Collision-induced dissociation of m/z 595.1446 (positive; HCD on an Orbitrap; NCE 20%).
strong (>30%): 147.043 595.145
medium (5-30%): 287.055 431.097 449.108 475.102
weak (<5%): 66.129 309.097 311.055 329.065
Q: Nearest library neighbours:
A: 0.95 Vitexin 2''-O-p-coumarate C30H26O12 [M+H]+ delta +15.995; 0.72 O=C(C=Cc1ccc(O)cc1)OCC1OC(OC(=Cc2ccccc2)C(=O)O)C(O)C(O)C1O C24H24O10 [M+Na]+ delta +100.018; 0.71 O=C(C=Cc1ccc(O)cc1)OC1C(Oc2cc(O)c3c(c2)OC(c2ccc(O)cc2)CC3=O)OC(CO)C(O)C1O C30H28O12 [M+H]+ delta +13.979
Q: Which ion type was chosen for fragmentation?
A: [M+H]+
Q: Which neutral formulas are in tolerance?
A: C30H26O13 (0.0 ppm), C17H24FN10O11P (+4.3 ppm), C19H35F4O10PS2 (+4.7 ppm); 472 CHNOPSFCl formulas within 5 ppm
Q: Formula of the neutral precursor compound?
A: C30H26O13
Q: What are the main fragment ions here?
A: 475.102 C26H19O9+; 449.108 C21H21O11+; 431.097 C21H19O10+; 287.055 C15H11O6+; 147.043 C9H7O2+
Q: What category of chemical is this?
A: Flavonoids
Q: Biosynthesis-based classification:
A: Shikimates and Phenylpropanoids / Flavonoids / Flavones
Q: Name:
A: Orientin-2''-O-p-trans-coumarate
Q: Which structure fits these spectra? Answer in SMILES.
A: O=C(C=Cc1ccc(O)cc1)OC1C(c2c(O)cc(O)c3c(=O)cc(-c4ccc(O)c(O)c4)oc23)OC(CO)C(O)C1O
Q: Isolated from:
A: Trigonella foenum-graecum
